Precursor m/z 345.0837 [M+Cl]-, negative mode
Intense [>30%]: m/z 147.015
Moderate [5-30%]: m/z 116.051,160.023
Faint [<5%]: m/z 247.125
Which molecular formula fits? C18H18N2OS. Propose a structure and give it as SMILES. Cc1cc(C)cc(NC(=O)CSc2c[nH]c3ccccc23)c1. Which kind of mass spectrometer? Orbitrap ID-X. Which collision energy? NCE 60.
